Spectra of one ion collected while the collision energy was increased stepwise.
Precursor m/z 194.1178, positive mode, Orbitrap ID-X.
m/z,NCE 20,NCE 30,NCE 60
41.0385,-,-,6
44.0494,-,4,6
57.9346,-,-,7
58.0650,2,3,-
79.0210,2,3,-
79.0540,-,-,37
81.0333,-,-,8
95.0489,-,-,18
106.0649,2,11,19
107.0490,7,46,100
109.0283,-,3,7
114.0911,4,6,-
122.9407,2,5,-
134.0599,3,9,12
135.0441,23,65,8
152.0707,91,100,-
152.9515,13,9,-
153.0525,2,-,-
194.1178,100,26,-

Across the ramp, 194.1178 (C11H16NO2+) is the base peak at the low end and 107.0490 (C7H7O+) at the high end.
Question: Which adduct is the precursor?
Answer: [M+H-H2O]+
Question: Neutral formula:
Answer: C11H17NO3
Question: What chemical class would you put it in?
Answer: Benzenoids > Phenols > Benzenediols
Question: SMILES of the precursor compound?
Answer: CC(C)NCC(O)c1ccc(O)c(O)c1
Question: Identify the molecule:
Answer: Isoproterenol
